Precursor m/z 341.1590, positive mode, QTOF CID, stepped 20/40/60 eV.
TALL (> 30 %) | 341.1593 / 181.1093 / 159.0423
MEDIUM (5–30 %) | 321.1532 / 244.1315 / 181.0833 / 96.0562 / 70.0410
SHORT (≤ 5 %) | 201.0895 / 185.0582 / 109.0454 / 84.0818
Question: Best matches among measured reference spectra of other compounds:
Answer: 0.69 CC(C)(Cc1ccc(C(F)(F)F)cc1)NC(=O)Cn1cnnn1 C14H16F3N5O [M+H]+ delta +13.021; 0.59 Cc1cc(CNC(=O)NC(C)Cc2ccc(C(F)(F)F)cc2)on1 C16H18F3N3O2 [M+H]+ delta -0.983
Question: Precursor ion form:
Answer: [M+H]+
Question: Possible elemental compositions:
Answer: C16H19F3N4O (+1.8 ppm), C14H24N6S2 (+3.9 ppm), C19H18F2N4 (+5.2 ppm), C9H22FN8O3P (-5.7 ppm); 49 CHNOPSFCl formulas within 10 ppm
Question: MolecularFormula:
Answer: C16H19F3N4O
Question: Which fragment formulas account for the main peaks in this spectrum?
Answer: 321.1532 C16H19F2N4O+; 244.1315 C13H17F3N+; 181.1093 C8H13N4O+; 159.0423 C8H6F3+; 70.0410 C2H4N3+
Question: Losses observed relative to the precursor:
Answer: FH (hydrogen fluoride) to 321.1532
Question: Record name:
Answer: N-{2-methyl-1-[4-(trifluoromethyl)phenyl]propan-2-yl}-2-(1H-1,2,4-triazol-1-yl)propanamide
Question: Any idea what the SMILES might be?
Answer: CC(C(=O)NC(C)(C)Cc1ccc(C(F)(F)F)cc1)n1cncn1
